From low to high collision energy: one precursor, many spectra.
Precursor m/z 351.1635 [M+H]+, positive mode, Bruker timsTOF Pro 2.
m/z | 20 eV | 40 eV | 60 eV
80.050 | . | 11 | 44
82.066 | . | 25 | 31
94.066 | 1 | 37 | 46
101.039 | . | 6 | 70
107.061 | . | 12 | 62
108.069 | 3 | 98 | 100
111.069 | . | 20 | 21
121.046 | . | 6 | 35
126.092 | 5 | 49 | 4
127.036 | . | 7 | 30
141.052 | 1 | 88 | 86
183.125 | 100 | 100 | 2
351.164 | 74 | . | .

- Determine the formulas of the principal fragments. 141.052 C8H7F2+; 127.036 C7H5F2+; 126.092 C7H12NO+; 108.069 C6H8N2+; 82.066 C5H8N+
- What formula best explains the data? C17H20F2N4O2
- 2D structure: COC1CN(C(=O)CCc2cccc(F)c2F)CC1c1cn(C)nn1
